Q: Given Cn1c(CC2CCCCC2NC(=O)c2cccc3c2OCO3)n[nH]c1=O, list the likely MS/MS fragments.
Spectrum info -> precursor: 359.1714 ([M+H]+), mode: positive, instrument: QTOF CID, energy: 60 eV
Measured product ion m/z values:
65.039 [8]
77.039 [3]
79.055 [6]
81.071 [16]
93.034 [4]
112.051 [17]
113.059 [10]
114.067 [5]
121.029 [14]
126.067 [2]
149.024 [100]
194.129 [6]
CCS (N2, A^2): 188.2
